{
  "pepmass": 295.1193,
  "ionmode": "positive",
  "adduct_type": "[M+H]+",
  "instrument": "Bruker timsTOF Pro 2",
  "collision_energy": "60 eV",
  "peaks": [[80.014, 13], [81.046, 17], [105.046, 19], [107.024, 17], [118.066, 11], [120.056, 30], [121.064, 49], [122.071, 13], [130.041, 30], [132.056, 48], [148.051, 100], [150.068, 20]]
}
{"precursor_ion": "C16H15N4O2+", "formula": "C16H14N4O2", "rdbe": "12", "groups": "amide; benzene ring; pyridine; imidazole", "smiles": "Cn1cnc2[nH]c(=O)cc(C(=O)N3Cc4ccccc4C3)c21"}
